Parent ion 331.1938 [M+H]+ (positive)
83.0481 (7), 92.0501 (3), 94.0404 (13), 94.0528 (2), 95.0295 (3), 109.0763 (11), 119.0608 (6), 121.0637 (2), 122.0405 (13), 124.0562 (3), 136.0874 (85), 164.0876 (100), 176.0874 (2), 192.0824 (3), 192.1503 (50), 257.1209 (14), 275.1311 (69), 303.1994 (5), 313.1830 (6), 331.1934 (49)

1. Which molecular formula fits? C18H23FN4O
2. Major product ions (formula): 275.1311 C14H16FN4O+; 257.1209 C14H14FN4+; 164.0876 C10H11FN+; 136.0874 C7H10N3+; 94.0404 C4H4N3+
3. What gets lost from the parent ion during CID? C4H8 (butene) to 275.1311
4. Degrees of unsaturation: 9
5. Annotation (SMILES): CC(C)(C)n1cc(NC2CCCN(c3ccccc3F)C2=O)cn1
6. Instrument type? Bruker timsTOF Pro 2
7. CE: 20/40/60 eV combined
8. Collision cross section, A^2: 182.8
